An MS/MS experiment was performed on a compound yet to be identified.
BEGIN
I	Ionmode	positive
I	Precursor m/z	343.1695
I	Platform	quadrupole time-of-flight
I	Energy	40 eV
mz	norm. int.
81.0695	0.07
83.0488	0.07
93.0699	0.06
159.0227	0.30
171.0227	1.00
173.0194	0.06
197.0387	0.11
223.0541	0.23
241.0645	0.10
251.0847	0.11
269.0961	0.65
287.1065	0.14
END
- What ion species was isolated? [M+H]+
- State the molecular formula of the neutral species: C16H26N2O4S
- Please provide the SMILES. Cc1nc(NCC(O)C2CCOCC2)sc1C(=O)OC(C)(C)C
